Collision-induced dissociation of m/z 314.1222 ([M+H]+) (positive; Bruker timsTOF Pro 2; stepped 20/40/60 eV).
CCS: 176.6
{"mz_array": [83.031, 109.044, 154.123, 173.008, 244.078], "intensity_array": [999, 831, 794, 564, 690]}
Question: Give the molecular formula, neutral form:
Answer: C15H20FNO3S
Question: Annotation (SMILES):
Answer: Cc1cc(S(=O)(=O)N(CC2CCOC2)C2CC2)ccc1F
